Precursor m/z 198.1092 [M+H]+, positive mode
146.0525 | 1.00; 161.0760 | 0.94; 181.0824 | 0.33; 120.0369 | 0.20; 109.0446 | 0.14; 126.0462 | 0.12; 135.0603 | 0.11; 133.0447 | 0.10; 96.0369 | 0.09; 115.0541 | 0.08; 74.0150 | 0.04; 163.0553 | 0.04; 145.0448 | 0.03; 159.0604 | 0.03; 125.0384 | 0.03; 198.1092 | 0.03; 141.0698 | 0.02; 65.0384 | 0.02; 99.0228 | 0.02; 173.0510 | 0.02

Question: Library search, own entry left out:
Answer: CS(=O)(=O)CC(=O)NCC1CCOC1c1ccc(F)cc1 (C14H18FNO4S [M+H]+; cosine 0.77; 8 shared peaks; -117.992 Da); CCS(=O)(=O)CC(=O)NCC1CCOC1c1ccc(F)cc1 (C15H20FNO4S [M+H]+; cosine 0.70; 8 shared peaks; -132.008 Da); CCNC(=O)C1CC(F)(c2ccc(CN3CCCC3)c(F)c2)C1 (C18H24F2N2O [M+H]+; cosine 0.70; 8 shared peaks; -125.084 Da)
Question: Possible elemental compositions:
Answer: C11H13F2N (+1.6 ppm), C5H15N3O5 (+3.8 ppm), C8H14F3NO (-4.2 ppm); 4 CHNOPSFCl formulas within 5 ppm
Question: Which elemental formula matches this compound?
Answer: C11H13F2N
Question: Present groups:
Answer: primary amine, benzene ring, aryl fluoride
Question: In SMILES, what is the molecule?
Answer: c1(F)ccc(CCC(=CF)CN)cc1
Question: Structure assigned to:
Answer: Mofegiline
Question: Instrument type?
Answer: Orbitrap ID-X, MSn scans merged into one pseudo-MS2
Question: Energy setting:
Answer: NCE 15/20/40/60 merged
